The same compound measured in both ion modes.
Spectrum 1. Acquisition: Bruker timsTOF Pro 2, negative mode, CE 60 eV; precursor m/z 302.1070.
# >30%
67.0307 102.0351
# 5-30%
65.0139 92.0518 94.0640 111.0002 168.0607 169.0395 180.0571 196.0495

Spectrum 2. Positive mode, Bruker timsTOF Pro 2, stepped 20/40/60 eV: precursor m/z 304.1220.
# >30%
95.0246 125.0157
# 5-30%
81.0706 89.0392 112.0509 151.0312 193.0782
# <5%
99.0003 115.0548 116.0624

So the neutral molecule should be 303.1143 from 302.1070 as [M-H]-; 303.1147 from 304.1220 as [M+H]+.
FORMULA: C16H18ClN3O
FRAGMENTS: from the [M-H]- precursor, 180.0571 C11H6N3-; 102.0351 C7H4N-; 94.0640 C6H8N-; 67.0307 C3H3N2-; 65.0139 C3HN2-
NAME: N-[(3-chlorophenyl)(cyclopentyl)methyl]-1H-pyrazole-3-carboxamide
SMILES: O=C(NC(c1cccc(Cl)c1)C1CCCC1)c1cc[nH]n1
